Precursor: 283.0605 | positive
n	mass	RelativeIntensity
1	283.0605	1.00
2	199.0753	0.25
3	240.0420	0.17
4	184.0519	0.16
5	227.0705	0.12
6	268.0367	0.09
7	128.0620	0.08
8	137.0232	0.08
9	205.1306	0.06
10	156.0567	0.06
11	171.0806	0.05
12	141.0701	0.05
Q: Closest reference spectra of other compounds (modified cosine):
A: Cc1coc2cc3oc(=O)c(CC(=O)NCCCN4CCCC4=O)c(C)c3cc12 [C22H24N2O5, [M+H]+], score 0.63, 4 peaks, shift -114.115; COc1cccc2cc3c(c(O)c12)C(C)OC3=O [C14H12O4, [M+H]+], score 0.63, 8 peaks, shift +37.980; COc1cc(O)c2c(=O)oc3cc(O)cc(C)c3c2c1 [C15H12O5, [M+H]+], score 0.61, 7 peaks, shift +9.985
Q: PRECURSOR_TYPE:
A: [M+H-2H2O]+
Q: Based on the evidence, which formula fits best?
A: C16H14O7
Q: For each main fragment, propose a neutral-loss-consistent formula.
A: 240.0420 C14H8O4+; 227.0705 C14H11O3+; 199.0753 C13H11O2+
Q: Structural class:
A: Benzenoids > Benzene and substituted derivatives > Benzophenones
Q: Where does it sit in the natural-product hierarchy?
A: Polyketides > Aromatic polyketides
Q: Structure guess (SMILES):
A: COC(=O)c1cc(O)cc(O)c1C(=O)c1c(O)cc(C)cc1O
Q: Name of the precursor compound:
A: methyl 2-(2,6-dihydroxy-4-methylbenzoyl)-3,5-dihydroxybenzoate
Q: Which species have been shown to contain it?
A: Aspergillus wentii
Q: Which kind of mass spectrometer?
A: Orbitrap ID-X
Q: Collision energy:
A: NCE 20/45/60 merged
